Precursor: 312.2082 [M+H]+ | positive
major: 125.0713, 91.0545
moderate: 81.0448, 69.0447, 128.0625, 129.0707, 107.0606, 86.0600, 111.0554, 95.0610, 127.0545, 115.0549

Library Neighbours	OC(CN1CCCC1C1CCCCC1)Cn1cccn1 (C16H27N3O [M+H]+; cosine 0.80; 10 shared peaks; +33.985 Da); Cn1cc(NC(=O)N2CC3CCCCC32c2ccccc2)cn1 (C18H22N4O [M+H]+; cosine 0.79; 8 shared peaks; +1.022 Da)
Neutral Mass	311.1998
Candidate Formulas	C17H30NO2P (-1.6 ppm), C19H25N3O (+3.7 ppm), C14H31FNO3P (-5.3 ppm); 14 CHNOPSFCl formulas within 10 ppm
Formula	C19H25N3O
Rdbe	9
Smiles	c1ccnn1CC(O)CN1CC2CCCCC21c1ccccc1
Instrument	Bruker timsTOF Pro 2
Collision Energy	60 eV
Ccs	169.6
